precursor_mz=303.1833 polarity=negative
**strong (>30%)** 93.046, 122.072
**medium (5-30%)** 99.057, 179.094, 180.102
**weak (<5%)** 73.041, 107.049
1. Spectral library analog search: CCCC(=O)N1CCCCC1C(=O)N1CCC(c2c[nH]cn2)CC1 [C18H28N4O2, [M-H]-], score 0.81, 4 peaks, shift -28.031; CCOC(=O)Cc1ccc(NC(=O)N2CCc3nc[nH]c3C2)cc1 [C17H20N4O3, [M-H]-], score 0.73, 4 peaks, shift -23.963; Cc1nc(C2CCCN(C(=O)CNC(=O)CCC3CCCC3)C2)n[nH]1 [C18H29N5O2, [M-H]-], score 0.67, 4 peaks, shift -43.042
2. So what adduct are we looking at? [M-H]-
3. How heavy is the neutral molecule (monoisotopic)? 304.1899
4. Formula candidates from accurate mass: C9H24N10S (-0.1 ppm), C16H24N4O2 (+2.1 ppm), C14H29N2O3P (-3.3 ppm); 12 CHNOPSFCl formulas within 10 ppm
5. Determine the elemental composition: C16H24N4O2
6. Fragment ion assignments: 179.094 C8H11N4O-; 122.072 C6H8N3-; 93.046 C5H5N2-
7. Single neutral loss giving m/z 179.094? C8H12O
8. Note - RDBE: 7
9. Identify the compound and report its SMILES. c1(C2CN(C(=O)CNC(=O)CCC3CCCC3)C2)ncc[nH]1
10. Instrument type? Bruker timsTOF Pro 2
11. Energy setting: 40 eV
12. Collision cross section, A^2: 175.4
